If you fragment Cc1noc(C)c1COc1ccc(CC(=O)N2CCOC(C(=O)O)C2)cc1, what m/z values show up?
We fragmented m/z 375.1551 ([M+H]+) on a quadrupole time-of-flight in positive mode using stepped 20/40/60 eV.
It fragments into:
375.156: 100.0 C19H23N2O6+
110.061: 72.2 C6H8NO+
132.066: 66.8 C5H10NO3+
86.061: 17.8 C4H8NO+
107.050: 16.3 C7H7O+
216.103: 14.8 C13H14NO2+
266.103: 10.8 C13H16NO5+
244.098: 8.5 C14H14NO3+
329.150: 7.6 C18H21N2O4+
68.050: 6.4 C4H6N+
